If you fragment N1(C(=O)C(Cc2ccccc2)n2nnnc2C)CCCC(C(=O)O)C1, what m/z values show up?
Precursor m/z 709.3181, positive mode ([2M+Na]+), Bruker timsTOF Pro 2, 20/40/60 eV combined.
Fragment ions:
151.061 <9>
179.057 <11>
366.155 <100>
709.317 <2>
